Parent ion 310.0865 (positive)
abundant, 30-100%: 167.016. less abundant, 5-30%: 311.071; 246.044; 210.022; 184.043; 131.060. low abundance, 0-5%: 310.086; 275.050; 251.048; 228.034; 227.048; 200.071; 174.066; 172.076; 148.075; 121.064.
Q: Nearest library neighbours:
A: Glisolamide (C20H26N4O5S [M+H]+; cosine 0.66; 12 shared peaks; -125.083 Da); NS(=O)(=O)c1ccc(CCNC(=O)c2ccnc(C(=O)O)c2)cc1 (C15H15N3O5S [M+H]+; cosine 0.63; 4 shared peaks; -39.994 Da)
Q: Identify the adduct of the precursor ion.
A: [M+H]+
Q: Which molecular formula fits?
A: C13H15N3O4S
Q: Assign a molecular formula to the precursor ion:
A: C13H16N3O4S+
Q: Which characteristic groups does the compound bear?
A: amide, sulfonamide, benzene ring
Q: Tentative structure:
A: Cc1cc(C(=O)NCCc2ccc(S(N)(=O)=O)cc2)no1
Q: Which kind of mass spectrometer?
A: Orbitrap ID-X
Q: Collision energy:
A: NCE 20%
